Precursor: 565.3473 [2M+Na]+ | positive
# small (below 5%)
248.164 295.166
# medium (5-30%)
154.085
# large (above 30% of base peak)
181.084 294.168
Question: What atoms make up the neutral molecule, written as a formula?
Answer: C14H25NO4
Question: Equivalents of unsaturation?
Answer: 3
Question: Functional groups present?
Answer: carboxylic acid, amide
Question: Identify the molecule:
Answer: 3,3-dimethyl-2-[3-(5-methyloxolan-2-yl)propanamido]butanoic acid
Question: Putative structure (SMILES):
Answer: CC1CCC(CCC(=O)NC(C(=O)O)C(C)(C)C)O1
Question: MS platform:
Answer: Bruker timsTOF Pro 2
Question: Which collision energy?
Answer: 60 eV
Question: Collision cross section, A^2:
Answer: 233.2
